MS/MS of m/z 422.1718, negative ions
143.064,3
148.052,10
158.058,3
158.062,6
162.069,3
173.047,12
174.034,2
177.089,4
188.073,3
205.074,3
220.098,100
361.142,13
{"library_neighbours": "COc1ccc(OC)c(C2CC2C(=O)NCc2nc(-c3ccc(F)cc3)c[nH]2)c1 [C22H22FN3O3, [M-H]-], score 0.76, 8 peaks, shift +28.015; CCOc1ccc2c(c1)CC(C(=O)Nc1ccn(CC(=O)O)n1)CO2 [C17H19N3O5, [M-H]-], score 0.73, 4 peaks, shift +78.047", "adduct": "[M+HCOO]-", "formula": "C22H23N3O3", "smiles": "COc1ccc(OC)c(C2CC2C(=O)NCc2ncc(-c3ccccc3)[nH]2)c1", "instrument": "Bruker timsTOF Pro 2", "collision_energy": "40 eV", "ccs": "285.1"}
